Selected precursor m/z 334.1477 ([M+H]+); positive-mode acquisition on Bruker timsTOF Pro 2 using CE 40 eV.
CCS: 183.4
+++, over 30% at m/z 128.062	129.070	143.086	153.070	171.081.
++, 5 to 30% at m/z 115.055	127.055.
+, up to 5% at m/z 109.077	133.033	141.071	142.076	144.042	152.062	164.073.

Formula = C18H23NO3S
Smiles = CN(CC1CCS(=O)(=O)C1)C(=O)C1CC12CCc1ccccc12
